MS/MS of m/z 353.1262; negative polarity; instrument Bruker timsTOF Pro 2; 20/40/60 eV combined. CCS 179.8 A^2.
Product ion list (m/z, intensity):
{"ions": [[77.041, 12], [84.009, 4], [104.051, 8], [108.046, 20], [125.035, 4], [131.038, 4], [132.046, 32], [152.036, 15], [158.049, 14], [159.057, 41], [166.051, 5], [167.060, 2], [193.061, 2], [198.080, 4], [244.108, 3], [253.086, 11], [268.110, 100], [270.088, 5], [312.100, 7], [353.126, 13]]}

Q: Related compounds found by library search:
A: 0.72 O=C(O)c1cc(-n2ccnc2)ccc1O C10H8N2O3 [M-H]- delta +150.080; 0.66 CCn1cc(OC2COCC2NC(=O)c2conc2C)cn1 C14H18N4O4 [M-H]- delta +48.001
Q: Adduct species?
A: [M-H]-
Q: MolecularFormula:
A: C18H18N4O4
Q: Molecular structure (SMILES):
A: Cc1nocc1C(=O)NC1COCC1Oc1cnn(-c2ccccc2)c1
